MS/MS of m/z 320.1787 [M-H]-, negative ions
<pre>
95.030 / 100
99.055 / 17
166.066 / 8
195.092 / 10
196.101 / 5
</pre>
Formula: C17H24FN3O2
Fragments: 99.055 C4H7N2O-, 95.030 C6H4F-
Groups: amide; tertiary amine; benzene ring; pyrrolidine; aryl fluoride
Smiles: CC(NC(=O)CNC(=O)CN1CCCC1C)c1ccc(F)cc1
Instrument: Bruker timsTOF Pro 2
Collision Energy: 60 eV
Ccs: 180.2
